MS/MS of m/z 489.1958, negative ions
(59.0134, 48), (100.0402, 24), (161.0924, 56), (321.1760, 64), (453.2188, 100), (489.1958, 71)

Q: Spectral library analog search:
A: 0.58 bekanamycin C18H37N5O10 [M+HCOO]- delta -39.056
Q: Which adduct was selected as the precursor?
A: [M+Cl]-
Q: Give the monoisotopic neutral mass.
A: 454.2275
Q: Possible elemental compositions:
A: C23H35ClF4O2 (+0.5 ppm), C27H35O4P (-2.0 ppm), C21H40ClFN2OS2 (+2.1 ppm), C17H34N4O10 (-2.4 ppm), C24H31ClN6O (+3.5 ppm); 74 CHNOPSFCl formulas within 5 ppm
Q: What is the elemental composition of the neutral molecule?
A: C17H34N4O10
Q: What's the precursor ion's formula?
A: C17H34ClN4O10-
Q: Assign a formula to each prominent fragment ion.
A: 453.2188 C17H33N4O10-, 321.1760 C12H25N4O6-, 161.0924 C6H13N2O3-
Q: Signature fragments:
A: 59.0134 = acetate or sugar cross-ring ion
Q: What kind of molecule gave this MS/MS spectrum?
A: Organooxygen compounds / Carbohydrates and carbohydrate conjugates
Q: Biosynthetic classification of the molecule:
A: Carbohydrates / Polyols / Amino cyclitols
Q: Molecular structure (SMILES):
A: NCC1OC(OC2C(N)CC(N)C(O)C2OC2OC(CO)C(O)C2O)C(N)C(O)C1O
Q: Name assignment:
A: ribostamycin
Q: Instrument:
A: Orbitrap ID-X, MSn scans merged into one pseudo-MS2
Q: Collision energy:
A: stepped or merged NCE 20/30/40/60
